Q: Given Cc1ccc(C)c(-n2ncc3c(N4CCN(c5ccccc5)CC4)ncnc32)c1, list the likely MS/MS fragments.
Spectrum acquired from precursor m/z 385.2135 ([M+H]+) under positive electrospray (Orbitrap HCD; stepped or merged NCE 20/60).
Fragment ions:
mz: [385.213, 292.156, 266.140, 251.116, 250.109, 249.113, 239.129, 238.109, 225.113, 222.102, 212.118, 198.102, 169.076, 120.080, 118.065, 105.069, 104.049, 71.060, 44.049]
abundance: [100, 9, 32, 5, 4, 5, 8, 2, 10, 2, 3, 2, 4, 6, 3, 2, 5, 2, 3]
ion: ["C23H25N6+", "C17H18N5+", "C15H16N5+", "C14H13N5+", "C14H12N5+", "C15H13N4+", null, "C13H12N5+", "C13H13N4+", null, null, null, null, "C8H10N+", "C8H8N+", "C8H9+", "C7H6N+", null, "C2H6N+"]
